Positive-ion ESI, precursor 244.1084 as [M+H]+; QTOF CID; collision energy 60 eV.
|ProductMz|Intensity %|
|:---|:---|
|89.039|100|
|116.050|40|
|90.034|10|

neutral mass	243.1008
candidate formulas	C13H13N3O2 (+1.4 ppm), C10H14FN3O3 (-3.3 ppm), C8H13F4N3O (+6.8 ppm), C7H15F2N3O4 (-8.0 ppm); 13 CHNOPSFCl formulas within 10 ppm
formula	C13H13N3O2
smiles	CC(C)c1noc(=O)n1Cc1cccc(C#N)c1
name	3-{[5-oxo-3-(propan-2-yl)-4,5-dihydro-1,2,4-oxadiazol-4-yl]methyl}benzonitrile
